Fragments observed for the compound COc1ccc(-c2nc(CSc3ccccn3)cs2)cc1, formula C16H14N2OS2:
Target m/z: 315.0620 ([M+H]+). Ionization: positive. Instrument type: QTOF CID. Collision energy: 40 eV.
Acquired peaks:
{70.9951, 359} {134.0190, 24} {134.0606, 927} {160.0766, 23} {162.0137, 31} {177.0376, 156} {189.0248, 46} {204.0485, 999} {206.0458, 64}
